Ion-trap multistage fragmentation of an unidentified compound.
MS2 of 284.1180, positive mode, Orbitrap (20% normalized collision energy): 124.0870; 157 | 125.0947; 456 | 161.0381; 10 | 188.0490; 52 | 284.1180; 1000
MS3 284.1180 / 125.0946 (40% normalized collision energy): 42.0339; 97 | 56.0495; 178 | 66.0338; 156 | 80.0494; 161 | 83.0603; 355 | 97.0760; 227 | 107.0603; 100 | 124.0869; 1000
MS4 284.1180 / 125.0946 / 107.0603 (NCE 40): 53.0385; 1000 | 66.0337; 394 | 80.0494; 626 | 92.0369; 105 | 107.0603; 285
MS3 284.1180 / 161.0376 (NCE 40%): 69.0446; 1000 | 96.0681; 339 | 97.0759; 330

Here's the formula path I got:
C11H18N5O2S+, minus C5H7N2O2S gives C6H11N3+, minus H4N gives C6H7N2+
C11H18N5O2S+, minus C6H9N3 gives C5H9N2O2S+
{"adduct": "[M+H]+", "formula": "C11H17N5O2S", "smiles": "CCn1cc(S(=O)(=O)Nc2c(C)c(C)nn2C)cn1"}
